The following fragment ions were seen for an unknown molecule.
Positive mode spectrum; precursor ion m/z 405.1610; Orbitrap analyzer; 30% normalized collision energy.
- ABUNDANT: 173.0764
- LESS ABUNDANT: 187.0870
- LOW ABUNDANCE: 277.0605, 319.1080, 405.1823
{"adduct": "[M+H]+", "neutral_mass": "404.1536", "precursor_ion": "C24H22FN2O3+", "fragments": "187.0870 C11H11N2O+; 173.0764 C12H10F+", "formula": "C24H21FN2O3", "rdbe": "15", "class": "Benzenoids / Naphthalenes", "groups": "carboxylic acid; amide; nitrile; benzene ring; aryl fluoride", "smiles": "C(CCC(=O)O)c1ccc(C#N)cc1NC(=O)C(C)c1ccc(F)c2ccccc12", "name": "ONO-AE3-208"}
